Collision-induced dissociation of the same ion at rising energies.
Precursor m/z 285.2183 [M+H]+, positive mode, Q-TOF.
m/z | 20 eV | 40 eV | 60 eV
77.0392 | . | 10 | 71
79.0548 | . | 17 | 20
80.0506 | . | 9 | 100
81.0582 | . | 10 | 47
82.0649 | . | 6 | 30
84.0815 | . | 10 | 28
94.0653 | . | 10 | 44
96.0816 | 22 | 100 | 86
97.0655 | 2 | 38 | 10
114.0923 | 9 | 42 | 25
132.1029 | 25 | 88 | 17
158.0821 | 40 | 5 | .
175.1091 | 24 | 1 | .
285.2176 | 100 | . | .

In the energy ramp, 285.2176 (C15H29N2O3+) starts as the base peak and 80.0506 (C5H6N+) ends as it.
- Which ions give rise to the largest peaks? 175.1091 C7H15N2O3+; 158.0821 C7H12NO3+; 132.1029 C6H14NO2+; 114.0923 C6H12NO+; 97.0655 C6H9O+; 96.0816 C6H10N+; 94.0653 C6H8N+; 84.0815 C5H10N+
- Elemental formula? C15H28N2O3
- SMILES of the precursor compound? O=C(NCC1(CC(C)C)CC1)N1CC(CO)C(CO)C1
